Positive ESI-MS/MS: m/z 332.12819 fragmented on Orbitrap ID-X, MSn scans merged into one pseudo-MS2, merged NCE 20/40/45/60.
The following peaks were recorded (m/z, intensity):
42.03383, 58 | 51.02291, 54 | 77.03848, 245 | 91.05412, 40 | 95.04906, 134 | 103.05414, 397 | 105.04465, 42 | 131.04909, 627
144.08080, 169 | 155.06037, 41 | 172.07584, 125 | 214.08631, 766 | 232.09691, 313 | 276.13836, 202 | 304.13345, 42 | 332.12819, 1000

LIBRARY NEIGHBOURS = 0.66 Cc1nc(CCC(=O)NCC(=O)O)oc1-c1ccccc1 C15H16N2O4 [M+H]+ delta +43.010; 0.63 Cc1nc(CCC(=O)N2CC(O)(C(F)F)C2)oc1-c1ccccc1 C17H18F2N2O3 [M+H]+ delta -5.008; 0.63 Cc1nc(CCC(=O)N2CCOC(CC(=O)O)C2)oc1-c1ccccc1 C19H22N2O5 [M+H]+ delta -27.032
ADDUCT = [M+H]+
NEUTRAL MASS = 331.1208
FORMULA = C21H17NO3
FRAGMENTS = 276.13836 C19H18NO+; 214.08631 C13H12NO2+; 131.04909 C9H7O+; 103.05414 C8H7+; 77.03848 C6H5+
DIAGNOSTIC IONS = 91.05412 = benzyl/tropylium, 77.03848 = phenyl
SMILES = O=C1CC(c2ccccc2)Cc2[nH]c(=O)c(-c3ccccc3)c(O)c21
